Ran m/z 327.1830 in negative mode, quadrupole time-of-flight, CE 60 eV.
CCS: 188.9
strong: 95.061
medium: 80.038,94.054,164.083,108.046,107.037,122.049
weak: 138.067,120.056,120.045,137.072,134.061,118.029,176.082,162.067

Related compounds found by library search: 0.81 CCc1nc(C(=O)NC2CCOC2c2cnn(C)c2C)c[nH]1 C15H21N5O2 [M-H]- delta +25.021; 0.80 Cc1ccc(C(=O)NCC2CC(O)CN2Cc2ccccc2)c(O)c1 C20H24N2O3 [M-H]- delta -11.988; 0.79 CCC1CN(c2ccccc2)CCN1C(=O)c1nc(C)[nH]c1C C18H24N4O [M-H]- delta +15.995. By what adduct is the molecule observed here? [M-H]-. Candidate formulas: C11H24N10S (-1.0 ppm), C18H24N4O2 (+1.1 ppm), C18H32OS2 (+2.5 ppm); 31 CHNOPSFCl formulas within 10 ppm. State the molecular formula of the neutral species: C18H24N4O2. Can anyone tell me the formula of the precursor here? C18H23N4O2-. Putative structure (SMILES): CCOc1ccccc1N1CCN(C(=O)c2c[nH]c(CC)n2)CC1.
